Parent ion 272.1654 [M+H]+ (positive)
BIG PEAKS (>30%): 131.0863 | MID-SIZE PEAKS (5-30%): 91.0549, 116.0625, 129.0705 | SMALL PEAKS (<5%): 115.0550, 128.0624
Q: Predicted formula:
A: C17H21NO2
Q: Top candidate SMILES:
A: O=C(O)C1CC2CCC1N2Cc1ccc2c(c1)CCC2
Q: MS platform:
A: Bruker timsTOF Pro 2
Q: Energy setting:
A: 40 eV
Q: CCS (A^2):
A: 165.8
